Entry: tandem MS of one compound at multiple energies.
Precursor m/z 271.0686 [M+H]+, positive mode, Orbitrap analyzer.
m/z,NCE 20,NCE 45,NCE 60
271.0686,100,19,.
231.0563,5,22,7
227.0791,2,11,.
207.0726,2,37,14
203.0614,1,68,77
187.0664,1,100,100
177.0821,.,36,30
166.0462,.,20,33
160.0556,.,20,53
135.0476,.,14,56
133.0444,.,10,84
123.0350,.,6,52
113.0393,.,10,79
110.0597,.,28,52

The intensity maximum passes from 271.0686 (C12H10F3N2O2+) at low energy to 187.0664 (C11H8FN2+) at high energy.
Formula: C12H9F3N2O2
Smiles: c1(C(=O)O)c(C)nn(-c2cccc(F)c2)c1C(F)F
Name: 5-(difluoromethyl)-1-(3-fluorophenyl)-3-methyl-1H-pyrazole-4-carboxylic acid
